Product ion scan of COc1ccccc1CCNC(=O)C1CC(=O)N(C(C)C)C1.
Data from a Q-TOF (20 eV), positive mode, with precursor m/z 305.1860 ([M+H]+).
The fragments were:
-----
72.0812  37 (C4H10N+)
135.0813  36 (C9H11O+)
152.1075  2 (C9H14NO+)
216.1027  4 (C13H14NO2+)
234.1128  100 (C13H16NO3+)
263.1390  39 (C14H19N2O3+)
305.1859  86 (C17H25N2O3+)
-----
